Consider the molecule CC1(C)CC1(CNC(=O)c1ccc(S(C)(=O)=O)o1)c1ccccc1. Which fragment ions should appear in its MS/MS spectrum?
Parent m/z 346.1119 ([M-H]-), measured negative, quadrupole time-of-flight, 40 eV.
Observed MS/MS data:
+++ (30-100%): 78.9862 [CH3O2S-]	80.9979. ++ (5-30%): 63.9630 [O2S-]	98.0010	98.0030	102.9867 [C3H3O2S-]	129.9732 [C4H2O3S-]	145.0008.
